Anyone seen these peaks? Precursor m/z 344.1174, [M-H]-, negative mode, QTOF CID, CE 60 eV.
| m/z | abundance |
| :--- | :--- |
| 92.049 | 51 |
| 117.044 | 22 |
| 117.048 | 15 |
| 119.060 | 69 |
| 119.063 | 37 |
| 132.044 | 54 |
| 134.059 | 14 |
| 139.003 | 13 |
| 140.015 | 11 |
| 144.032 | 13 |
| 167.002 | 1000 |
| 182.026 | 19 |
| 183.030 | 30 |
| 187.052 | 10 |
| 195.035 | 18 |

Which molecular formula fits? C18H20ClN3O2
Proper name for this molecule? 2-[(2-chloro-4-acetamidophenyl)amino]-N-(1-phenylethyl)acetamide
Molecular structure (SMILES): CC(=O)Nc1ccc(NCC(=O)NC(C)c2ccccc2)c(Cl)c1
